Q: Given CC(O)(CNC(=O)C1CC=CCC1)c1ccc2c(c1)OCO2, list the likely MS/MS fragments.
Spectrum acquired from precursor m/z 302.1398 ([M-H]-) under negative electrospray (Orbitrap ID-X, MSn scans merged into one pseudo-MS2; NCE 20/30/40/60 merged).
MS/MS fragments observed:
{"mz": 41.998, "int": 10} "CNO-", {"mz": 70.030, "int": 21} "C3H4NO-", {"mz": 72.045, "int": 23} "C3H6NO-", {"mz": 91.018, "int": 11} "C6H3O-", {"mz": 98.025, "int": 67} "C4H4NO2-", {"mz": 133.029, "int": 3} "C8H5O2-", {"mz": 138.092, "int": 4} "C8H12NO-", {"mz": 162.092, "int": 5} "C10H12NO-", {"mz": 180.102, "int": 100} "C10H14NO2-", {"mz": 302.138, "int": 26} "C17H20NO4-"
